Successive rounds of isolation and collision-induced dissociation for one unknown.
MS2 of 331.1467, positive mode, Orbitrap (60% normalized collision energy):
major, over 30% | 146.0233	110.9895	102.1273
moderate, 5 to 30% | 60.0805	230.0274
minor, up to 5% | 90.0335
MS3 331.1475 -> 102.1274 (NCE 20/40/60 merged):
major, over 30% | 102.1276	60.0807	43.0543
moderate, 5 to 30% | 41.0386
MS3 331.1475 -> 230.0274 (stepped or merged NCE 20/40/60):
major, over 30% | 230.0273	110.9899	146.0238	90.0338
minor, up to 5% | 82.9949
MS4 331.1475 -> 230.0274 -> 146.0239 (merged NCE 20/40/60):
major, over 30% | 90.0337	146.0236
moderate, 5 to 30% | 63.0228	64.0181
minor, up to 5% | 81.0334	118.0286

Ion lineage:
C18H23N2O2S+ -(C12H7NO2S)-> C6H16N+
C18H23N2O2S+ -(C6H15N)-> C12H8NO2S+ -(C4H4S)-> C8H4NO2+
1. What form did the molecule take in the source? [M+H]+
2. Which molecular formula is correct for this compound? C18H22N2O2S
3. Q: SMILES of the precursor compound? CCCN(CCC)C(=O)c1ccccc1NC(=O)c1cccs1
